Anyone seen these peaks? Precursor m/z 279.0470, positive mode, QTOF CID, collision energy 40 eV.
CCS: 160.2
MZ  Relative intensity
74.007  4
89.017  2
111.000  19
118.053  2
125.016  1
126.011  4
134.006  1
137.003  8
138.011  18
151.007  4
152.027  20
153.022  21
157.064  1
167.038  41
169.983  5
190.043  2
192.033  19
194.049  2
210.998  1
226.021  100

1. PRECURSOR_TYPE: [M+H]+
2. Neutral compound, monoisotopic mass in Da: 278.0393
3. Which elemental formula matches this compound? C12H11ClN4S
4. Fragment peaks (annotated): 226.021 C9H9ClN3S+, 153.022 C5H5N4S+, 152.027 C6H6N3S+
5. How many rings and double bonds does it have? 9
6. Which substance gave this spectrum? 3-{[5-(4-chlorophenyl)-4-methyl-4H-1,2,4-triazol-3-yl]sulfanyl}propanenitrile
7. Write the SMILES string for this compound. c1cc(-c2nnc(SCCC#N)n2C)ccc1Cl
